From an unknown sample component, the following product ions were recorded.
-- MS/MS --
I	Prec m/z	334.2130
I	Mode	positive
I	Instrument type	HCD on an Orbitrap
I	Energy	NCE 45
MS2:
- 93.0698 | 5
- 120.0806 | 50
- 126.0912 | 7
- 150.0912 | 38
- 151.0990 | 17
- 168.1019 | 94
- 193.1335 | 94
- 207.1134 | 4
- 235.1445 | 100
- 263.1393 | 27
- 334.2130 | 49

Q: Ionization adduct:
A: [M+NH4]+
Q: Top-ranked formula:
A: C18H24N2O3
Q: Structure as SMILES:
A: N1(C2CC2)CCC(N2CCc3cc(OC)c(OC)cc3C2)C1=O
